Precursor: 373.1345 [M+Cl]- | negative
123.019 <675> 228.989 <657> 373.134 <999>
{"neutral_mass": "338.1664", "formula": "C17H26N2O3S", "groups": "amide, sulfonamide, benzene ring, piperidine", "smiles": "CCC(NC(=O)C1CCCN(S(C)(=O)=O)C1)c1ccc(C)cc1", "name": "1-methanesulfonyl-N-[1-(4-methylphenyl)propyl]piperidine-3-carboxamide", "instrument": "Orbitrap ID-X", "collision_energy": "NCE 15/20/60 merged"}
